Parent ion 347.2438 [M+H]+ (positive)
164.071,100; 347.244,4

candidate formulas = C19H30N4O2 (-1.0 ppm), C14H30F4N4O (+2.7 ppm), C18H34O6 (+2.8 ppm), C12H27FN10O (+3.4 ppm); 9 CHNOPSFCl formulas within 5 ppm
formula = C19H30N4O2
fragments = 164.071 C9H10NO2+
smiles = C1CN(C(=O)c2ccc(N)c(OCC)c2)CCC1N1CCN(C)CC1
instrument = Orbitrap ID-X
collision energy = NCE 30
